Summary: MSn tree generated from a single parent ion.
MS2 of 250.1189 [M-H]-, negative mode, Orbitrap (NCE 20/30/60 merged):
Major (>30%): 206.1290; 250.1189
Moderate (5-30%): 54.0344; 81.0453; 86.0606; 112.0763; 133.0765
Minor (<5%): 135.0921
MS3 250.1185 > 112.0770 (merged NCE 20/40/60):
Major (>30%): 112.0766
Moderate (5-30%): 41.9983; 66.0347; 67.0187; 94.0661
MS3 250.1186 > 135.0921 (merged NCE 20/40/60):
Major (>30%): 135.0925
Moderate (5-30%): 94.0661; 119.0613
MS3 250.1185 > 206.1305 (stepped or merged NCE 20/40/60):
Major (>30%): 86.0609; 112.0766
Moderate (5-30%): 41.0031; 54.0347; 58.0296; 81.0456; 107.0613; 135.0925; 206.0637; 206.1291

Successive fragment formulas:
C12H16N3O3- -(C6H6N2O2)-> C6H10NO-
C12H16N3O3- -(C4H5NO3)-> C8H11N2-
C12H16N3O3- -(CO2)-> C11H16N3O-
- Elemental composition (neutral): C12H17N3O3
- What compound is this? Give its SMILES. CCN1C(=O)CCC(C(=O)O)C1c1cnn(C)c1
